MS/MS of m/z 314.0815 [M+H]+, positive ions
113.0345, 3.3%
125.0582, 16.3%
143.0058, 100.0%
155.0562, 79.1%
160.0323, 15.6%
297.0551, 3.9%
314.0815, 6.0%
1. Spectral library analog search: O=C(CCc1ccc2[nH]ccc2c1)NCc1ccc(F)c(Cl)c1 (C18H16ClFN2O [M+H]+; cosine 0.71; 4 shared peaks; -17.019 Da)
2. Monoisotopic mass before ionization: 313.0742
3. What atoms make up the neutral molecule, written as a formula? C12H13ClFN5O2
4. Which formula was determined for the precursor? C12H14ClFN5O2+
5. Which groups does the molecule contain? amide, secondary amine, benzene ring, aryl fluoride, aryl chloride
6. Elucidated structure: Nc1nonc1C(=O)NCCNCc1c(F)cccc1Cl
7. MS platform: Orbitrap ID-X
8. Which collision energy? NCE 30
